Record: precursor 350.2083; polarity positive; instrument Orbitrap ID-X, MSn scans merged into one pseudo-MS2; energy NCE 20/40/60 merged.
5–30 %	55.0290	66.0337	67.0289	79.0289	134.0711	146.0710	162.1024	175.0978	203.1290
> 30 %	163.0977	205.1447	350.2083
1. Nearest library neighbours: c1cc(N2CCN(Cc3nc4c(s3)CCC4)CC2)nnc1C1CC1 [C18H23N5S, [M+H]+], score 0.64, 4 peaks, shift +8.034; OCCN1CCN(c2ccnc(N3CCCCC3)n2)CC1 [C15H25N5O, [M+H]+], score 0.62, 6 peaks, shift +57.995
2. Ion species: [M+H]+
3. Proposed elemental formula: C19H23N7
4. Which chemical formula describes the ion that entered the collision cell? C19H24N7+
5. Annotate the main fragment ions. 205.1447 C11H17N4+; 203.1290 C11H15N4+; 163.0977 C8H11N4+
6. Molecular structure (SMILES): Cc1cc(N2CCN(c3cnccc3C#N)CC2)nc(N2CCCC2)n1
